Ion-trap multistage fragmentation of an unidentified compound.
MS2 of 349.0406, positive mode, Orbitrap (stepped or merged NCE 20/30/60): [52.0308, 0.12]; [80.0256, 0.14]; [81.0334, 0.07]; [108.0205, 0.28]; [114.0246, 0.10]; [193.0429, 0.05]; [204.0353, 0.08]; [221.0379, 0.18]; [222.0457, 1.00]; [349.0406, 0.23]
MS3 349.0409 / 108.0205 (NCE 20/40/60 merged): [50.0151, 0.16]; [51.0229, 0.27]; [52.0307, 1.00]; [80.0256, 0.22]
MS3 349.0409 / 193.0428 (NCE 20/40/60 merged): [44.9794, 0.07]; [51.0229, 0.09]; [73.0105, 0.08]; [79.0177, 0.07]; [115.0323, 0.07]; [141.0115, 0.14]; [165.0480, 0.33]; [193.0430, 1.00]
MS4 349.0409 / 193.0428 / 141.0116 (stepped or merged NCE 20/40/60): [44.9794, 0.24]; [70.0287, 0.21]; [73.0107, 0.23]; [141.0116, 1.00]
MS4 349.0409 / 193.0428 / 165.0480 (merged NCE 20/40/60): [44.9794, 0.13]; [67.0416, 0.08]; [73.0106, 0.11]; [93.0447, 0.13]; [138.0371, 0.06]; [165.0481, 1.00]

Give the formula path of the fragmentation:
C16H14ClN2O3S+, minus C7H5ClO2 gives C9H9N2OS+, minus C4H4 gives C5H5N2OS+
C16H14ClN2O3S+, minus C7H5ClO2 gives C9H9N2OS+, minus CO gives C8H9N2S+
How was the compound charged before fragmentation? [M+H]+. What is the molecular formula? C16H13ClN2O3S. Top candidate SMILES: Cc1cnc(NC(=O)c2ccc(COc3ccccc3Cl)o2)s1.
